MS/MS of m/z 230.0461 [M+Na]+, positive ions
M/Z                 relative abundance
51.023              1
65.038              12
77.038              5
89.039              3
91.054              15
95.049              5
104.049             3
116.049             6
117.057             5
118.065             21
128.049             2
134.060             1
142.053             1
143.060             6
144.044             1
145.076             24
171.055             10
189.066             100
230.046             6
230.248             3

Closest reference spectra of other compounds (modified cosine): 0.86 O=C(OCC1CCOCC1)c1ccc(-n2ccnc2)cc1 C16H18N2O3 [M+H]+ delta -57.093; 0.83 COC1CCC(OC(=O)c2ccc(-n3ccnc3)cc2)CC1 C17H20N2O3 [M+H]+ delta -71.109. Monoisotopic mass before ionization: 207.0565. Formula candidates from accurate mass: C7H13NO4S (+1.7 ppm), C6H11FN3O2P (-2.0 ppm), C10H10ClN3 (+2.7 ppm); 6 CHNOPSFCl formulas within 5 ppm. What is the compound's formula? C7H13NO4S. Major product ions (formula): 95.049 C6H7O+; 77.038 C6H5+; 65.038 C5H5+. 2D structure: CS(=O)(=O)N1CCCCC1C(=O)O. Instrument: Orbitrap ID-X, MSn scans merged into one pseudo-MS2. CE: NCE 20/30/40/60 merged.
